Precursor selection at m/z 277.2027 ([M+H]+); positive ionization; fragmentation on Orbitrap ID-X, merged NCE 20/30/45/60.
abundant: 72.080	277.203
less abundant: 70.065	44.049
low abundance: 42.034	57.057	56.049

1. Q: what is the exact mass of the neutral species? 276.1950
2. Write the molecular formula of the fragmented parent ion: C15H25N4O+
3. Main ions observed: 72.080 C4H10N+; 70.065 C4H8N+; 44.049 C2H6N+
4. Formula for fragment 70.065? C4H8N+
5. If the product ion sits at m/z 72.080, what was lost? C11H15N3O
6. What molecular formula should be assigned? C15H24N4O
7. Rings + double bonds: 6
8. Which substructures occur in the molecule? amide; tertiary amine; pyrazole
9. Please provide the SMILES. CN(C)CCn1ccc(NC(=O)C2CC23CCCC3)n1
10. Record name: N-{1-[2-(dimethylamino)ethyl]-1H-pyrazol-3-yl}spiro[2.4]heptane-1-carboxamide
